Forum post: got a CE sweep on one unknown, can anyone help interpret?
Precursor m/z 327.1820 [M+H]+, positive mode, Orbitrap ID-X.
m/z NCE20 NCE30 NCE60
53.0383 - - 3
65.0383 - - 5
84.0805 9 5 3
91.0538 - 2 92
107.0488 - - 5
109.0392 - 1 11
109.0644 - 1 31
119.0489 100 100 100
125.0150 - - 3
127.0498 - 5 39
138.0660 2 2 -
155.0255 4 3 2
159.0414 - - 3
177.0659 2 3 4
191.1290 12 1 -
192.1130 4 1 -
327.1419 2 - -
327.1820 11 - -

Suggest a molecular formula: C18H22N4O2. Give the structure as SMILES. Cc1cc(C(=O)N2CCC(NC(=O)c3ccccc3C)CC2)n[nH]1.
